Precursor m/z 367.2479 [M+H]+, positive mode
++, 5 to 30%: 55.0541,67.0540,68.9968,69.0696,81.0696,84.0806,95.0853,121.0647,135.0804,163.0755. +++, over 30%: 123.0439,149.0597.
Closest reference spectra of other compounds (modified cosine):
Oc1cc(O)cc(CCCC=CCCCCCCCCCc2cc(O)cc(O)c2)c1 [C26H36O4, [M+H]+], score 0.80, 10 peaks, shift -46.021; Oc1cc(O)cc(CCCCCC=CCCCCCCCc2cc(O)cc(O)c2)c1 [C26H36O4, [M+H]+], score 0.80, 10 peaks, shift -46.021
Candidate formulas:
C21H34O5 (0.0 ppm), C19H36F2O2S (+0.6 ppm), C22H38S2 (-2.4 ppm), C18H35FO6 (-3.1 ppm), C22H30N4O (-3.7 ppm); 14 CHNOPSFCl formulas within 5 ppm
Proposed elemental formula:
C21H34O5
Which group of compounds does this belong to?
Lipids and lipid-like molecules > Fatty Acyls > Fatty alcohols
Q: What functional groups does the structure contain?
ester, phenol, alcohol, benzene ring, long alkyl chain
Resolved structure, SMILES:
CC(=O)OC(CCCCCCCCCC(C)O)Cc1cc(O)cc(O)c1
Instrument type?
Orbitrap ID-X
Energy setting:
60% (normalized)
